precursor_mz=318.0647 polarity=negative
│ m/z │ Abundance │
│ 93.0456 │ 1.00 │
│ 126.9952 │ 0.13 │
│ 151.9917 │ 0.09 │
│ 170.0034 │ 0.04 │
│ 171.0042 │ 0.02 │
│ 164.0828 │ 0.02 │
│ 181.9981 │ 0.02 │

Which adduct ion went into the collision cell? [M-H]-. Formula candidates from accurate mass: C13H16ClF2N3S (-0.6 ppm), C15H14ClN3O3 (-1.2 ppm), C11H18ClF3NO2P (+1.2 ppm), C8H16F3N5OS2 (-9.0 ppm); 65 CHNOPSFCl formulas within 10 ppm. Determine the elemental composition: C15H14ClN3O3. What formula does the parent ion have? C15H13ClN3O3-. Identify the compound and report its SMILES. O=C(CCNC(=O)c1ccc(O)c(Cl)c1)Nc1ccncc1. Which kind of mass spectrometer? Bruker timsTOF Pro 2. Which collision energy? 60 eV. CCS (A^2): 179.3.
